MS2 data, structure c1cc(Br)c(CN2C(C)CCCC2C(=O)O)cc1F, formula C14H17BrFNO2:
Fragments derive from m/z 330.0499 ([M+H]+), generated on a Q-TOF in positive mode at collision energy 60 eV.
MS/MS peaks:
  107.030 / 0.44
  108.037 / 1.00
  186.956 / 1.00
CCS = 159.5
